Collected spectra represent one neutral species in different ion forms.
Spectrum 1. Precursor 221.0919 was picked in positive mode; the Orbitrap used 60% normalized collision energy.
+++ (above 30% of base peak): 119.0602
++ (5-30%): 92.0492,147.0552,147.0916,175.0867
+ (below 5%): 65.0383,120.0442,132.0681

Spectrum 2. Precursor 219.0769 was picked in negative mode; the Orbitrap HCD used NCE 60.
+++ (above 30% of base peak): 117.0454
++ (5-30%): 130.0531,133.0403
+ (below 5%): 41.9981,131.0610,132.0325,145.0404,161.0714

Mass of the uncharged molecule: 220.0846 from 221.0919 as [M+H]+; 220.0842 from 219.0769 as [M-H]-.
formula: C11H12N2O3
fragments: from the [M+H]+ precursor, 175.0867 C10H11N2O+, 147.0916 C9H11N2+, 147.0552 C8H7N2O+, 119.0602 C7H7N2+
smiles: CCn1c(=O)n(CC(=O)O)c2ccccc21
